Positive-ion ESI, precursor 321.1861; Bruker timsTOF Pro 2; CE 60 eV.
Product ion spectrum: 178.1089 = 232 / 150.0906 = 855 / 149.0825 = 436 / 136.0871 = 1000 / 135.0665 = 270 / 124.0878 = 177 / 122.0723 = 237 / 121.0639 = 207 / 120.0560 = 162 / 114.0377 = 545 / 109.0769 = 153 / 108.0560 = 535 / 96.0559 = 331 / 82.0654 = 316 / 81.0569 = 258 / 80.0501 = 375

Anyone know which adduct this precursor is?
[M+H]+
What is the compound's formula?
C15H24N6S
Structure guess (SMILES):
CC(C)c1nsc(N2CCC(c3nncn3C(C)C)CC2)n1
Compound:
1-[3-(propan-2-yl)-1,2,4-thiadiazol-5-yl]-4-[4-(propan-2-yl)-4H-1,2,4-triazol-3-yl]piperidine
